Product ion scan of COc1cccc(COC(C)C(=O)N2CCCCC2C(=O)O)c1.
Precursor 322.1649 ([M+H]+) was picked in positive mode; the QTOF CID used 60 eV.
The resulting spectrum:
mz=65.0388; intensity=9; label=C5H5+
mz=77.0388; intensity=26; label=C6H5+
mz=78.0464; intensity=30; label=C6H6+
mz=84.0810; intensity=4; label=C5H10N+
mz=91.0546; intensity=100; label=C7H7+
mz=106.0416; intensity=12; label=C7H6O+
mz=121.0654; intensity=71; label=C8H9O+
Collision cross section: 168.4
